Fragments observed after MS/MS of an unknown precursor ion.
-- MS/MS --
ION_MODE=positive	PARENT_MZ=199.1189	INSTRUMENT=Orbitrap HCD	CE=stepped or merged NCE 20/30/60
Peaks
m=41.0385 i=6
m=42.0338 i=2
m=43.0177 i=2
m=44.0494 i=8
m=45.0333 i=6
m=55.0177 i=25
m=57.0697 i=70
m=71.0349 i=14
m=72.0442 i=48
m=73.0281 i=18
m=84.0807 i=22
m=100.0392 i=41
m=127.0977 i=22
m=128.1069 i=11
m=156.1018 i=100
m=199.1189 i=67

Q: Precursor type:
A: [M+H]+
Q: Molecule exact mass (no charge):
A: 198.1117
Q: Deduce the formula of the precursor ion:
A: C8H15N4O2+
Q: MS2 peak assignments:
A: 127.0977 C5H11N4+; 57.0697 C4H9+; 55.0177 C3H3O+
Q: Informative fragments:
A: 57.0697 = butyl cation
Q: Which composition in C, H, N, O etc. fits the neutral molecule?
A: C8H14N4O2
Q: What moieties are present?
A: carboxylic acid
Q: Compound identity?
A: 2-(5-tert-butyl-1H-1,2,3,4-tetrazol-1-yl)propanoic acid
Q: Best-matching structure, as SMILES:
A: CC(C(=O)O)n1nnnc1C(C)(C)C
